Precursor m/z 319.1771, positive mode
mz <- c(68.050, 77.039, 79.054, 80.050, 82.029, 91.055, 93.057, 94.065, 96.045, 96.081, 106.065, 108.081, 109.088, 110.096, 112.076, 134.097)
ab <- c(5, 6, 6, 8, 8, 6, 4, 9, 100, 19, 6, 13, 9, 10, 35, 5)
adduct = [M+H]+
formula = C16H22N4O3
precursor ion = C16H23N4O3+
groups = alcohol, tertiary amine, piperidine
smiles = Cc1cc(CN2CCCC(O)(Cc3nc(C4CC4)no3)C2)on1
instrument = Bruker timsTOF Pro 2
collision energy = 60 eV
ccs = 176.1
